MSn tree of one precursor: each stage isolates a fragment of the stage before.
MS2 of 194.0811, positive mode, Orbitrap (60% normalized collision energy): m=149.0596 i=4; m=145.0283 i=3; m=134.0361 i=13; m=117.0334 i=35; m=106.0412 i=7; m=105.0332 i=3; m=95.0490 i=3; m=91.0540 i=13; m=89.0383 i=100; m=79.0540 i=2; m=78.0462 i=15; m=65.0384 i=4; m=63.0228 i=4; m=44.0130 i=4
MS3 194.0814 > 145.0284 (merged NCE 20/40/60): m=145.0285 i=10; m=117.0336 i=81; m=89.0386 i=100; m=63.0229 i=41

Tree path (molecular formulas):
C10H12NO3+ -(CH7NO)-> C9H5O2+
ADDUCT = [M+H]+
FORMULA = C10H11NO3
SMILES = COc1cc(C=CC(N)=O)ccc1O
NAME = Ferulamide
